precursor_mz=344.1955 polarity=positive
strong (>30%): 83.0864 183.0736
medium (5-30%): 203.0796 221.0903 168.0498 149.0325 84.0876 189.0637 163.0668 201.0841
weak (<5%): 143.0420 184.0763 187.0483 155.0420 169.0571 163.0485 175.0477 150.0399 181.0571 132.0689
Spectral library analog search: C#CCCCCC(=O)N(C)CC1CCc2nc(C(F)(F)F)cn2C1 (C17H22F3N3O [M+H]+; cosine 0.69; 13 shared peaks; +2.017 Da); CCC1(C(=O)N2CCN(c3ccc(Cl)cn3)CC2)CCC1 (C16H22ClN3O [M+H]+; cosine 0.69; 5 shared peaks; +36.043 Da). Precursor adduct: [M+H]+. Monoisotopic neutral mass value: 343.1871. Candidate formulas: C17H24F3N3O (+3.1 ppm), C15H29N5S2 (+5.2 ppm), C12H25N9OS (-6.0 ppm), C14H25N5O5 (+7.7 ppm); 36 CHNOPSFCl formulas within 10 ppm. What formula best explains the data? C17H24F3N3O. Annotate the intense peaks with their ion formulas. 203.0796 C9H10F3N2+, 189.0637 C8H8F3N2+, 187.0483 C8H6F3N2+, 168.0498 C8H6F2N2+, 163.0668 C9H8FN2+, 149.0325 C5H4F3N2+, 143.0420 C6H5F2N2+, 83.0864 C6H11+. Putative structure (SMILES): n1c(C(F)(F)F)cn2c1CCC(CN(C)C(=O)C1(C)CCCC1)C2. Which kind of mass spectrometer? Bruker timsTOF Pro 2. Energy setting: 60 eV. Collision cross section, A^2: 177.8.
